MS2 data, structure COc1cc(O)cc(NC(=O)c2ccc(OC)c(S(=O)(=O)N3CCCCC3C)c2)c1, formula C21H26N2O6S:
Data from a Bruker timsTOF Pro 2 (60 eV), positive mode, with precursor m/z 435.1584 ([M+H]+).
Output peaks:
m/z 77.0388, Int. 68 | m/z 79.0543, Int. 14 | m/z 84.0810, Int. 26 | m/z 92.0259, Int. 22 | m/z 95.0493, Int. 39 | m/z 98.0968, Int. 25 | m/z 104.0261, Int. 16 | m/z 105.0337, Int. 47 | m/z 107.0496, Int. 34 | m/z 122.0364, Int. 19 | m/z 123.0442, Int. 30 | m/z 133.0287, Int. 14 | m/z 135.0446, Int. 58 | m/z 151.0397, Int. 100 | m/z 199.0066, Int. 54 | m/z 199.0631, Int. 31 | m/z 201.0791, Int. 18 | m/z 214.0167, Int. 22 | m/z 227.0583, Int. 13 | m/z 229.0744, Int. 14
Ion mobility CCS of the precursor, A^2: 212.9
